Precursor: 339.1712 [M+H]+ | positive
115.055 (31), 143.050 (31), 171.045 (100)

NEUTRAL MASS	338.1630
FORMULA	C20H22N2O3
PRECURSOR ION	C20H23N2O3+
FRAGMENTS	171.045 C11H7O2+; 143.050 C10H7O+; 115.055 C9H7+
SMILES	O=C(c1cccc(-c2ccoc2)c1)N1CCC(N2CCCC2=O)CC1
INSTRUMENT	Bruker timsTOF Pro 2
COLLISION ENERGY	40 eV
CCS	182.9
